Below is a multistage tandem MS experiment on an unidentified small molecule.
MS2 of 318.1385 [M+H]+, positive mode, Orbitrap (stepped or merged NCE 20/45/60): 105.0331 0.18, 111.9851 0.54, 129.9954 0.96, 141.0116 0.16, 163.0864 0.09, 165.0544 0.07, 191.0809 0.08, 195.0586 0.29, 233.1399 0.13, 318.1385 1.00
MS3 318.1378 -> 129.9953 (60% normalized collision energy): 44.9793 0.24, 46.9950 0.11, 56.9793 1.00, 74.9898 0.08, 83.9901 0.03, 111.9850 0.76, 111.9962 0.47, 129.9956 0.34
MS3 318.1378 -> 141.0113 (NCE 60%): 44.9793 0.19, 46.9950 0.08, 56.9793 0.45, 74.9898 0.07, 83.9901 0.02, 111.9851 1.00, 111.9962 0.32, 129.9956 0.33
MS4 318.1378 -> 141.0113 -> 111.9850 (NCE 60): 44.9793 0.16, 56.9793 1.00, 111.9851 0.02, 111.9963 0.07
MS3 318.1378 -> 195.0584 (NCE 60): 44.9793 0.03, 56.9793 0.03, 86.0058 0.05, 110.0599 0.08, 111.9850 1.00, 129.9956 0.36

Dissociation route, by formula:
C15H20N5OS+ -(C10H15N3)-> C5H5N2OS+ -(CH3N)-> C4H2NOS+
C15H20N5OS+ -(C6H9N3)-> C9H11N2OS+
1. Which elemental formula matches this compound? C15H19N5OS
2. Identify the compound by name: N,5-dimethyl-N-[1-(1,3-thiazole-4-carbonyl)piperidin-3-yl]pyrimidin-2-amine
3. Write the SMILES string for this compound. Cc1cnc(N(C)C2CCCN(C(=O)c3cscn3)C2)nc1
